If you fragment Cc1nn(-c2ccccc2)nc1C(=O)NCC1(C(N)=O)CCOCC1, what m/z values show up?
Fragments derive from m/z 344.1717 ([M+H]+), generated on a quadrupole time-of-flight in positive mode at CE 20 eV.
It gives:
97.065 12
161.071 4
186.067 9
203.094 8
215.093 8
225.035 13
242.061 13
269.139 11
281.137 3
299.151 72
327.146 100
CCS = 186.3
